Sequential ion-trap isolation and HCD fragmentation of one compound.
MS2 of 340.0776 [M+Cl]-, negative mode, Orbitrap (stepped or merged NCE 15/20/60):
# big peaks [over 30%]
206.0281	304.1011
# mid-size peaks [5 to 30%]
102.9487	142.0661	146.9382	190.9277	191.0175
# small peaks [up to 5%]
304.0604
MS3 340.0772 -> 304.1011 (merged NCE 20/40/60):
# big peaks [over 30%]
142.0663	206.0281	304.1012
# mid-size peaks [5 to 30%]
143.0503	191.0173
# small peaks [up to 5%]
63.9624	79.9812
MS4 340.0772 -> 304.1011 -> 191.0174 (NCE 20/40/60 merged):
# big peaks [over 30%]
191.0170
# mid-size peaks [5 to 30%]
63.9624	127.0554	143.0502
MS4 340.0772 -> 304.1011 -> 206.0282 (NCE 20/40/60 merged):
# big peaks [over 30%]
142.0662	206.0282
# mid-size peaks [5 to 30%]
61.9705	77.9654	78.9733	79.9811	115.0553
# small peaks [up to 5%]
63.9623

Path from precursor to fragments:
C16H19ClNO3S- -(ClH)-> C16H18NO3S- -(C6H11NO)-> C10H7O2S-
C16H19ClNO3S- -(ClH)-> C16H18NO3S- -(C6H10O)-> C10H8NO2S-
Give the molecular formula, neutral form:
C16H19NO3S
Best-matching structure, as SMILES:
O=S(=O)(NCC1(O)CCCC1)c1ccc2ccccc2c1
